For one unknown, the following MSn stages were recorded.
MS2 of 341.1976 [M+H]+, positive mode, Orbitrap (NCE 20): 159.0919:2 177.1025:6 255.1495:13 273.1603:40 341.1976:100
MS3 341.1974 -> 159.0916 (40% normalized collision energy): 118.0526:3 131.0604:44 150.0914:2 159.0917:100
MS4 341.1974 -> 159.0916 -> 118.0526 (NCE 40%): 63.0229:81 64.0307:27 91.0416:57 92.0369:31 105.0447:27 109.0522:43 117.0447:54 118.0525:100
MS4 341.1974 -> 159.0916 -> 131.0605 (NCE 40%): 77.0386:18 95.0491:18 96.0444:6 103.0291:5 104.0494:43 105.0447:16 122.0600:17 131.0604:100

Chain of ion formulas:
C19H25N4O2+ -(C9H14N2O2)-> C10H11N2+ -(C3H5)-> C7H6N2+
C19H25N4O2+ -(C9H14N2O2)-> C10H11N2+ -(C2H4)-> C8H7N2+
1. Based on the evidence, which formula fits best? C19H24N4O2
2. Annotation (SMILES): O=C(NC1CC(Cn2ccnc2)CC1O)c1cc2c(cn1)CCCC2
